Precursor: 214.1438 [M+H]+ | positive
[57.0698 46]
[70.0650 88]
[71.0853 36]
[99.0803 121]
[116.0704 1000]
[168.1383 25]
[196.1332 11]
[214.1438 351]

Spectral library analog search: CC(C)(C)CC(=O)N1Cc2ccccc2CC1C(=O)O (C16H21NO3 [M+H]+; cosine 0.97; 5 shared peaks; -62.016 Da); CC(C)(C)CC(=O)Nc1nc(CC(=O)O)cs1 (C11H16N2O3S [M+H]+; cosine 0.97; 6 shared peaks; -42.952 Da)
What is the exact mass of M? 213.1365
Which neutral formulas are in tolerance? C11H19NO3 (+0.1 ppm)
Molecular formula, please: C11H19NO3
Name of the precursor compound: 1-(3,3-dimethylbutanoyl)pyrrolidine-2-carboxylic acid
Structure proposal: CC(C)(C)CC(=O)N1CCCC1C(=O)O
Instrument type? Orbitrap ID-X
Energy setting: NCE 15%
